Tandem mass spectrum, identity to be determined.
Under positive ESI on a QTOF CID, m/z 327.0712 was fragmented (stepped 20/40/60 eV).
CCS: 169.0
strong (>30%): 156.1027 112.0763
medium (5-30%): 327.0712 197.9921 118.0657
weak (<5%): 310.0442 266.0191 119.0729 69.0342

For [M+H]+ the neutral molecule weighs 327.0712 - 1.0073 = 326.0639.
The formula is C14H19BrN2O2 (+2.9 ppm, RDBE 6).
Fragment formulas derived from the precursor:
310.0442 C14H17BrNO2+, loss of ammonia (H3N)
197.9921 C8H9BrN+, loss of C6H11NO2
156.1027 C8H14NO2+, loss of C6H6BrN
119.0729 C8H9N+, loss of C6H11BrNO2
118.0657 C8H8N+, loss of C6H12BrNO2
112.0763 C6H10NO+, loss of C8H10BrNO
69.0342 C4H5O+, loss of C10H15BrN2O
Fragment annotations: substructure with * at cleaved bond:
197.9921 *CCNc1cccc(Br)c1
156.1027 *CCNC(=O)C1CCOC1C
119.0729 *CCNc1cccc(*)c1
118.0657 *CCNc1cccc(*)c1
In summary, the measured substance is CC1OCCC1C(=O)NCCNc1cccc(Br)c1, of composition C14H19BrN2O2.
